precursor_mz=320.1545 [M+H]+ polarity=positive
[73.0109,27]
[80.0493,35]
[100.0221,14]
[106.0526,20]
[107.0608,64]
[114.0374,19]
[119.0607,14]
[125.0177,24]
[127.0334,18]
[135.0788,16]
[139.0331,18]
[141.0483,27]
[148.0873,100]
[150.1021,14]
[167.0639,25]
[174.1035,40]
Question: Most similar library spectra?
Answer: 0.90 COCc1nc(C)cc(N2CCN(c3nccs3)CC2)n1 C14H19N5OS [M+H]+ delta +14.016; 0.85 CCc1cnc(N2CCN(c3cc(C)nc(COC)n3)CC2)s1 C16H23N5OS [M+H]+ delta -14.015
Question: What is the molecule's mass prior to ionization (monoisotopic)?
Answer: 319.1467
Question: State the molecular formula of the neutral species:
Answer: C15H21N5OS
Question: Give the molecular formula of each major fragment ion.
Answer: 174.1035 C10H12N3+, 167.0639 C8H11N2S+, 148.0873 C8H10N3+, 141.0483 C6H9N2S+, 127.0334 C5H7N2S+, 125.0177 C5H5N2S+, 107.0608 C6H7N2+, 106.0526 C6H6N2+
Question: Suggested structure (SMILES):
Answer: c1c(C)nc(COC)nc1N1CCN(c2nc(C)cs2)CC1
Question: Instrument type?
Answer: Bruker timsTOF Pro 2
Question: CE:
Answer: 60 eV
Question: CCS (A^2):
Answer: 181.5
